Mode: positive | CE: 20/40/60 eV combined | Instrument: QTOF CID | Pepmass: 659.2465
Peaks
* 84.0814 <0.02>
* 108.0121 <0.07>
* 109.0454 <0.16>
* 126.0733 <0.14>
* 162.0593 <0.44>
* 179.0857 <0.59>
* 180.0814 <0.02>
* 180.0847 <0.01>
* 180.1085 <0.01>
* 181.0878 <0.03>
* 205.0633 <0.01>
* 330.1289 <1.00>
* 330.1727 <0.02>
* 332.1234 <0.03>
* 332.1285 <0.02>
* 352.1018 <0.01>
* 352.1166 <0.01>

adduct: [2M+H]+
neutral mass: 329.1209
precursor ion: C28H41F2N6O6S2+
formula: C14H20FN3O3S
rdbe: 6
groups: sulfonamide; urea; benzene ring; piperidine; aryl fluoride
smiles: CS(=O)(=O)N1CCC(NC(=O)NCc2ccccc2F)CC1
